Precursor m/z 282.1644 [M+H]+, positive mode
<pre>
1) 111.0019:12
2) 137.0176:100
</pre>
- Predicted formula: C14H23N3OS
- Assigned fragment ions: 137.0176 C6H5N2S+
- functional_groups: alcohol, tertiary amine, imidazole, thiazole
- Annotated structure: CC(C)(C)CN(CCCO)Cc1cn2ccsc2n1
- Instrument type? Bruker timsTOF Pro 2
- Collision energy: 40 eV
